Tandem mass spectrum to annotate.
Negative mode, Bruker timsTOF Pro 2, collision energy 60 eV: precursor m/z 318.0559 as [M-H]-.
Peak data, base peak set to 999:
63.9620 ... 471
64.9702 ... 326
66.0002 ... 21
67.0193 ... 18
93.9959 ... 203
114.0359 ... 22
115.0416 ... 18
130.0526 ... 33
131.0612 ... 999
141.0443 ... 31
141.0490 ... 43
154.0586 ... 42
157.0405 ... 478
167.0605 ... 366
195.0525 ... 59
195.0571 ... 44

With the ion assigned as [M-H]-, the free molecule has mass 318.0559 + 1.0073 = 319.0632.
70 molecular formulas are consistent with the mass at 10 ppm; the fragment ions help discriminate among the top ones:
C14H13N3O4S +1.6 ppm, 100%
C12H18NO5PS -3.6 ppm, 100%
C10H17F3NO3PS +4.0 ppm, 100%
C9H14ClN7O2S +4.2 ppm, 100%
Coverage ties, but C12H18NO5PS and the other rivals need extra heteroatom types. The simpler C14H13N3O4S is right (+1.6 ppm; RDBE 10).
Working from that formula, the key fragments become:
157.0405 C9H5N2O-, loss of C5H7NO3S
131.0612 C8H7N2-, loss of C6H5NO4S
93.9959 CH4NO2S-, loss of C13H8N2O2
64.9702 HO2S-, loss of C14H11N3O2
63.9620 O2S-, loss of C14H12N3O2
Here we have N-(1H-indol-4-yl)-5-(methylsulfamoyl)furan-3-carboxamide, C14H13N3O4S, whose SMILES is CNS(=O)(=O)c1cc(C(=O)Nc2cccc3[nH]ccc23)co1.
